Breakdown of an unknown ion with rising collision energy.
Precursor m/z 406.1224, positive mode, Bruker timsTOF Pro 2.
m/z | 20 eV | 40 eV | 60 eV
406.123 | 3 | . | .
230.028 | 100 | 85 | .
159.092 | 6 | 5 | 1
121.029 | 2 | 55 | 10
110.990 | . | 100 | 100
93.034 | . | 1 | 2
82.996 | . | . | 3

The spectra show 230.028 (C12H8NO2S+) as the strongest signal at low energy, with 110.990 (C5H3OS+) taking its place at high energy.
State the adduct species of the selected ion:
[M+H]+
Based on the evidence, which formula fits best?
C22H19N3O3S
What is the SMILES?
O=C(Nc1ccc(C(=O)Nc2ccccc2N2CCCC2=O)cc1)c1cccs1
